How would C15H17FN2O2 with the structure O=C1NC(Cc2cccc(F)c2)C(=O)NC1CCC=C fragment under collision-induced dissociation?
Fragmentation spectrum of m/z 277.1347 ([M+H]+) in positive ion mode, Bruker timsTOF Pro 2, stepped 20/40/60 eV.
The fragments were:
productMz = np.array([83.030, 84.081, 85.040, 91.055, 101.039, 109.045, 113.035, 118.065, 121.045, 138.072, 148.056, 193.078, 204.119, 249.140, 277.135])
i = np.array([9, 77, 12, 13, 13, 100, 11, 19, 13, 68, 18, 56, 14, 22, 76])
label = ["", "C5H10N+", "C3H5N2O+", "C7H7+", "C8H5+", "C7H6F+", "C4H5N2O2+", "C8H8N+", "C8H6F+", "C8H9FN+", "C9H7FN+", "C10H10FN2O+", "C13H15FN+", "C14H18FN2O+", "C15H18FN2O2+"]
